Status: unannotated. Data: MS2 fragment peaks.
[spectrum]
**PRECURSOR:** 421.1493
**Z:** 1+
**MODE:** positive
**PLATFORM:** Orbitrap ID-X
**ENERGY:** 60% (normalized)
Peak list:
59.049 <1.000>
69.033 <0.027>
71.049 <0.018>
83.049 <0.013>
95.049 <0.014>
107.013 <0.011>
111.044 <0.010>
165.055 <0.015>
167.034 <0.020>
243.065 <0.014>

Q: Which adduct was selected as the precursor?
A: [M+H]+
Q: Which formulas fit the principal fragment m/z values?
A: 59.049 C3H7O+
Q: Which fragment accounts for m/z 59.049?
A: C3H7O+
Q: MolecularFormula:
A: C21H24O9
Q: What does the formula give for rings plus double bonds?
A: 10
Q: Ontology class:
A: Carbonyl compounds
Q: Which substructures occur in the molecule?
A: ester; ketone; methoxy; benzene ring
Q: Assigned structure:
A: COC(=O)c1cc(OC)cc(OC)c1C(=O)c1coc(CC(C)OC)c(OC)c1=O
